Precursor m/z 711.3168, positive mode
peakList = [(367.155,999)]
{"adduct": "[2M+Na]+", "neutral_mass": "344.1649", "formula": "C18H21FN4O2", "instrument": "Bruker timsTOF Pro 2", "collision_energy": "60 eV", "ccs": "260.8"}
